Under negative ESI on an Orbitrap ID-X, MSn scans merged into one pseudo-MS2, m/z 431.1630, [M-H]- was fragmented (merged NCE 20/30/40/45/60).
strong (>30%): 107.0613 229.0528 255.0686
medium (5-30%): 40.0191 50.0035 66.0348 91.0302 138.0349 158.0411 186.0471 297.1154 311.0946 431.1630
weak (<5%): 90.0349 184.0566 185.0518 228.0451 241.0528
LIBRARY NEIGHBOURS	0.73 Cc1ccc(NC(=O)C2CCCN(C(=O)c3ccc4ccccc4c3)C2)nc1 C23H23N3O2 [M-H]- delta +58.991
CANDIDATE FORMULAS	C23H21FN6O2 (-1.7 ppm), C17H29ClN6O3S (-1.8 ppm), C18H29F4O5P (+3.2 ppm); 93 CHNOPSFCl formulas within 5 ppm
FORMULA	C23H21FN6O2
FRAGMENTS	255.0686 C13H8FN4O-; 229.0528 C11H6FN4O-; 107.0613 C6H7N2-
SMILES	Cc1cccc(NC(=O)C2CCCN(c3ncnc4onc(-c5ccc(F)cc5)c34)C2)n1
